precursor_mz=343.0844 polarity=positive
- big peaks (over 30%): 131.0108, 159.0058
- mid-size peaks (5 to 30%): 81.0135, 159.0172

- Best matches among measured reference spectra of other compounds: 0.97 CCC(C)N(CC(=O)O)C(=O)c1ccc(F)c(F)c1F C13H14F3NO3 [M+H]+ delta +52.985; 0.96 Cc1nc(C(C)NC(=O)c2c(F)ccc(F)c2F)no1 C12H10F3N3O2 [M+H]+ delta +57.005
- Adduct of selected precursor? [M+H]+
- Formulas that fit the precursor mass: C9H19N4O6PS (+2.4 ppm), C14H13F3N4OS (+2.7 ppm), C13H24Cl2N2S2 (+3.9 ppm), C14H10F4N4O2 (+9.2 ppm); 103 CHNOPSFCl formulas within 10 ppm
- Formula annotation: C14H13F3N4OS
- Major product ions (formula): 159.0058 C7H2F3O+; 131.0108 C6H2F3+
- Detected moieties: amide, benzene ring, piperazine, aryl fluoride
- Connectivity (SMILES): Cc1nsc(N2CCN(C(=O)c3cc(F)c(F)c(F)c3)CC2)n1
- Instrument: Bruker timsTOF Pro 2
- Which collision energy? 60 eV
- CCS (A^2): 177.5
